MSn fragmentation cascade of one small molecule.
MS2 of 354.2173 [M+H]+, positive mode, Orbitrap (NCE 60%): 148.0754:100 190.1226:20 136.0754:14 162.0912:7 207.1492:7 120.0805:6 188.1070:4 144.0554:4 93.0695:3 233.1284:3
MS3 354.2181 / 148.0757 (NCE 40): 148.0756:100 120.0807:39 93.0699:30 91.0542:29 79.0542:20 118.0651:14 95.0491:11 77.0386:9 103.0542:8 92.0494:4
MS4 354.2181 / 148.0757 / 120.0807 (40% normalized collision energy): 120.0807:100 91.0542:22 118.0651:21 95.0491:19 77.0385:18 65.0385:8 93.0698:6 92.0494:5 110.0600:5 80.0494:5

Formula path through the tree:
C21H28N3O2+, minus C12H18N2O gives C9H10NO+, minus CO gives C8H10N+
Q: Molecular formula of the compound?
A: C21H27N3O2
Q: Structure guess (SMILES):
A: COc1ccccc1N1CCC(CNC(=O)c2cc3c([nH]2)CCCC3)C1
